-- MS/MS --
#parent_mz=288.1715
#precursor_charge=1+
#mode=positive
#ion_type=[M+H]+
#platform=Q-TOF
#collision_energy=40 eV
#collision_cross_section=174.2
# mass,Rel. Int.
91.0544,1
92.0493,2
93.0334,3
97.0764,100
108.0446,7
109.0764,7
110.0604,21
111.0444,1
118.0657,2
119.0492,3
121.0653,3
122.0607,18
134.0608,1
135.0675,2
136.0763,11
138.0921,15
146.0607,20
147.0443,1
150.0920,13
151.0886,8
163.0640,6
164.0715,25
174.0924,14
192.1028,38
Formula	C16H21N3O2
Smiles	CCOc1ccc(NC(=O)CCn2nc(C)cc2C)cc1
